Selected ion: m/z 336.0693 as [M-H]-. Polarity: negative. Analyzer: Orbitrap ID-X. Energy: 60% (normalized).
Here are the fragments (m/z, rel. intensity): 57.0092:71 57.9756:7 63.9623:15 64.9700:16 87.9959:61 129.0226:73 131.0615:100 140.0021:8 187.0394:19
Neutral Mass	337.0764
Precursor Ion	C14H15ClN5OS-
Fragments	187.0394 C6H8ClN4O-; 140.0021 C5H3ClN3-; 129.0226 C5H6ClN2-; 57.9756 CNS-; 57.0092 CHN2O-
Formula	C14H16ClN5OS
Rdbe	9
Groups	amide; aniline nitrogen; benzene ring; pyrazole; aryl chloride
Smiles	Cc1ccc(NC(=S)NNC(=O)c2c(Cl)c(C)nn2C)cc1
Name	2-[(4-chloro-1,3-dimethyl-1H-pyrazol-5-yl)carbonyl]-N-(4-methylphenyl)hydrazinecarbothioamide
